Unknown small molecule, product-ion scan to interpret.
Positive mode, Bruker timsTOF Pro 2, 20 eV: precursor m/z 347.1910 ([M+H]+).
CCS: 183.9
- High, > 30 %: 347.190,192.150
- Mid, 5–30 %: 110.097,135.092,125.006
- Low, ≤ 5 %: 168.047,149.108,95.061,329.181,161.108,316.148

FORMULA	C18H26N4OS
SMILES	Cc1cscc1C(=O)N(C)CC1CCCN(C)C1c1cnn(C)c1
NAME	N,4-dimethyl-N-{[(2R,3S)-1-methyl-2-(1-methyl-1H-pyrazol-4-yl)piperidin-3-yl]methyl}thiophene-3-carboxamide
